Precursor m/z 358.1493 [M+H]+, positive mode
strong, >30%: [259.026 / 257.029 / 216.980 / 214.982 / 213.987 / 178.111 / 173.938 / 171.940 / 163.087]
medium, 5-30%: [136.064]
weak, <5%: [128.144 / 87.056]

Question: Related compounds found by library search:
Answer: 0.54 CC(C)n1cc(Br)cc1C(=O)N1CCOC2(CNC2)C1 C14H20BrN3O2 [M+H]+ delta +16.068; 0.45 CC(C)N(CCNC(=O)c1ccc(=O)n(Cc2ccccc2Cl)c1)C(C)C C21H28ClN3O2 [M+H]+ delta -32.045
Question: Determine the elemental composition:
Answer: C16H28BrN3O
Question: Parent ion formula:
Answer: C16H29BrN3O+
Question: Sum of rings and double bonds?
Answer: 4
Question: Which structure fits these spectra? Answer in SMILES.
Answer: CC(C)N(CCNC(=O)c1cc(Br)cn1C(C)C)C(C)C
Question: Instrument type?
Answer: Bruker timsTOF Pro 2
Question: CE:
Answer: 40 eV
Question: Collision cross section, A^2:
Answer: 181.1
